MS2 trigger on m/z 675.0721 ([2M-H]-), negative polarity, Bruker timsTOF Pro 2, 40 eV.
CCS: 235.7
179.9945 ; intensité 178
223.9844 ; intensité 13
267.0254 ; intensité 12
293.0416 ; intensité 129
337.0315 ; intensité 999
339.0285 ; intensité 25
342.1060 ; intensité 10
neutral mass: 338.0395
formula: C14H14N2O4S2
fragments: 179.9945 C8H6NS2-
smiles: OC(=O)C1CN(C(=O)c2sc(-c3cccs3)nc2C)CCO1
name: 4-[4-methyl-2-(thiophen-2-yl)-1,3-thiazole-5-carbonyl]morpholine-2-carboxylic acid
